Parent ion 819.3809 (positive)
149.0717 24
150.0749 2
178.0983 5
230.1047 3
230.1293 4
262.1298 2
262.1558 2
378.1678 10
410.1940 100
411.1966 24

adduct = [2M+H]+
neutral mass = 409.1862
formula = C20H23N7O3
precursor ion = C40H47N14O6+
fragments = 410.1940 C20H24N7O3+; 378.1678 C19H20N7O2+; 149.0717 C8H9N2O+
smiles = n1ccnc(-c2noc(C3(OC)CCN(C(=O)c4[nH]nc5c4CCCC5)CC3)n2)c1
name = 3-{4-methoxy-4-[3-(pyrazin-2-yl)-1,2,4-oxadiazol-5-yl]piperidine-1-carbonyl}-4,5,6,7-tetrahydro-2H-indazole
instrument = Bruker timsTOF Pro 2
collision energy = stepped 20/40/60 eV
ccs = 276.7
